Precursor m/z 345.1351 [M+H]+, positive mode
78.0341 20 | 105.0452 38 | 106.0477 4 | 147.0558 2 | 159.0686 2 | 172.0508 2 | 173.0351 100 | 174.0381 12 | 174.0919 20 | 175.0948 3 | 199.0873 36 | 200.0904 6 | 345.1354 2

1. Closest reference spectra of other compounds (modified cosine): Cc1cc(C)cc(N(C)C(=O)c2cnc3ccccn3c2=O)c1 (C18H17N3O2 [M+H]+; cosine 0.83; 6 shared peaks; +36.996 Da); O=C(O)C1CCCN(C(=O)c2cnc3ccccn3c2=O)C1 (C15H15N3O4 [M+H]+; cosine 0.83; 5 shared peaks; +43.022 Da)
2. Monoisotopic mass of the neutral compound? 344.1273
3. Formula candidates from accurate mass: C12H18ClFN8O (+0.6 ppm), C20H16N4O2 (+1.4 ppm), C15H16F4N4O (+5.2 ppm), C15H24F4S2 (+6.6 ppm); 74 CHNOPSFCl formulas within 10 ppm
4. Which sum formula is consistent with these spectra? C20H16N4O2
5. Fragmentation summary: 199.0873 C12H11N2O+; 173.0351 C9H5N2O2+
6. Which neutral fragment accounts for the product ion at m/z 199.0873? C8H6N2O
7. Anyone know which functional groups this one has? amide; benzene ring; pyridine; pyrimidine
8. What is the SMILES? O=C(Nc1cc(CC)nc2ccccc12)c1cnc2ccccn2c1=O
9. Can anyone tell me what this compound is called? N-(2-ethylquinolin-4-yl)-4-oxo-4H-pyrido[1,2-a]pyrimidine-3-carboxamide
10. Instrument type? Bruker timsTOF Pro 2
11. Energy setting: 40 eV
12. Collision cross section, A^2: 181.0
